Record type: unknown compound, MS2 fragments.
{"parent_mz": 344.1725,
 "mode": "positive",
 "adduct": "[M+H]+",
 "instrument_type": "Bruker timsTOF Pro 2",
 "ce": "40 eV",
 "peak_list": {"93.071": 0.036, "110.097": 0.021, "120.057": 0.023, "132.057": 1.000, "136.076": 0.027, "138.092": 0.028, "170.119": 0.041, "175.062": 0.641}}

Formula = C17H21N5O3
Groups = ester, methoxy, urea, pyridine, piperidine
Smiles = COC(=O)C1CC12CCN(C(=O)NCc1nnc3ccccn13)CC2
